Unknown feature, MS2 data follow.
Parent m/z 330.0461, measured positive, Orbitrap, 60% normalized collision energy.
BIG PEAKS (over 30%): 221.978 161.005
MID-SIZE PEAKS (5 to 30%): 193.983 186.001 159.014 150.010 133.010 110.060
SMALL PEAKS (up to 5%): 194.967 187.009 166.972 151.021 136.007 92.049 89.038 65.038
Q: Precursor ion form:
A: [M+H]+
Q: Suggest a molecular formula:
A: C16H12ClN3OS
Q: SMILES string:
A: O=C(NCc1ccccn1)c1sc(Cl)nc1-c1ccccc1
